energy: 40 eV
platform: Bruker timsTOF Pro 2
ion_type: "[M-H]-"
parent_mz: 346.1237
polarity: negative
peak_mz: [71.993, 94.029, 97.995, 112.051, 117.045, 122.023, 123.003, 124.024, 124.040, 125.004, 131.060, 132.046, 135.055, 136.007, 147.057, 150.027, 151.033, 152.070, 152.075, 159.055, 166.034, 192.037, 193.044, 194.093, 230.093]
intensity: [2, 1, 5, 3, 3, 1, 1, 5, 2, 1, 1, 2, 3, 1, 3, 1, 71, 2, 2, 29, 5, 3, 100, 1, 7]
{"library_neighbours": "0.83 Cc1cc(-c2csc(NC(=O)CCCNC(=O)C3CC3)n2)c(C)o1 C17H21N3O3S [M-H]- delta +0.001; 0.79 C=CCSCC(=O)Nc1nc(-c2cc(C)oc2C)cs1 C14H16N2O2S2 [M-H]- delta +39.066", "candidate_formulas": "C10H27ClN5O2PS (-0.5 ppm), C17H21N3O3S (+1.8 ppm), C14H19F6NO2 (-2.9 ppm), C9H20ClF2N7O3 (+7.4 ppm), C14H22F5NOS (-9.4 ppm); 72 CHNOPSFCl formulas within 10 ppm", "formula": "C17H21N3O3S", "smiles": "C(=O)(Nc1nc(-c2cc(C)oc2C)cs1)C(C)NC(=O)C1CCC1", "name": "2-(cyclobutylformamido)-N-[4-(2,5-dimethylfuran-3-yl)-1,3-thiazol-2-yl]propanamide"}
